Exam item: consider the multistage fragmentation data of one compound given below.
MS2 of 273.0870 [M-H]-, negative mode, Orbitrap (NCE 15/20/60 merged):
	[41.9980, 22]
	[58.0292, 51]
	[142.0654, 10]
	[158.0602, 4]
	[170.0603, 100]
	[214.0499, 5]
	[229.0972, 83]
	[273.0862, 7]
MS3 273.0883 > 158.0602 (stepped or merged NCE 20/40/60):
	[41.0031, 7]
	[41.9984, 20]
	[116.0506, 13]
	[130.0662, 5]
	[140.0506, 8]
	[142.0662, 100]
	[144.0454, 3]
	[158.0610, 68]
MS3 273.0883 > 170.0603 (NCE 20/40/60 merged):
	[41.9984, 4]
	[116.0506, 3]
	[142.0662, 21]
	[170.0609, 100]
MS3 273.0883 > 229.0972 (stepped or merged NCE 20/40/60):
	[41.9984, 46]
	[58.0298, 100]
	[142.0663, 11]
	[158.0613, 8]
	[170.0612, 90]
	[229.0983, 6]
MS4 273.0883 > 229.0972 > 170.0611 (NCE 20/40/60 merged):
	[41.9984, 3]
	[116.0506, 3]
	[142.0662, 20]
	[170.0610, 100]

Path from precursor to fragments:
C14H13N2O4- -(C4H5NO3)-> C10H8NO-
C14H13N2O4- -(C3H5NO3)-> C11H8NO-
C14H13N2O4- -(CO2)-> C13H13N2O2- -(C2H5NO)-> C11H8NO-
FORMULA	C14H14N2O4
SMILES	CC(=O)NC(Cc1cc(=O)[nH]c2ccccc12)C(=O)O
